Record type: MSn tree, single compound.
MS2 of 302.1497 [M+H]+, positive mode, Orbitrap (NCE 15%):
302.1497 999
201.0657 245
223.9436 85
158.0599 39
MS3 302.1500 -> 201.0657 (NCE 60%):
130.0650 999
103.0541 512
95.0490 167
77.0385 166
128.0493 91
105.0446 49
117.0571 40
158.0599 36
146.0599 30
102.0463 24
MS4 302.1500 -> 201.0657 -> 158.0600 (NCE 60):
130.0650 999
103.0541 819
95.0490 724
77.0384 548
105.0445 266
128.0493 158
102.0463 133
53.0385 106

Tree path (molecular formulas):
C16H20N3O3+ -(C5H11NO)-> C11H9N2O2+ -(CHNO)-> C10H8NO+
Formula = C16H19N3O3
Smiles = O=C(NCc1cccnc1-c1ccco1)NC1CCOCC1
